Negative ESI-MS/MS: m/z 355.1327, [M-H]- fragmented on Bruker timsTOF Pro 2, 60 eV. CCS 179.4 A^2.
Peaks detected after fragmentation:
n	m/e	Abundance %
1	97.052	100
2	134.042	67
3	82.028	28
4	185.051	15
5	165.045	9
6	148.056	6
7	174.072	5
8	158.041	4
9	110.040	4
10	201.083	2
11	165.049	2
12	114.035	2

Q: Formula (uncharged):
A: C17H17FN6O2
Q: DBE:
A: 12
Q: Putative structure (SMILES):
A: Cn1ncnc1NC(=O)C1CCOC1c1ccnn1-c1ccc(F)cc1
